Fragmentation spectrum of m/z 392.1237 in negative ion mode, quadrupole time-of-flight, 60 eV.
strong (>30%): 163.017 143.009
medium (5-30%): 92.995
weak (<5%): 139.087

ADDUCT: [M+HCOO]-
FORMULA: C15H17F4N3O2
SMILES: NC(=O)NCC1CCCCN1C(=O)c1ccc(F)c(C(F)(F)F)c1
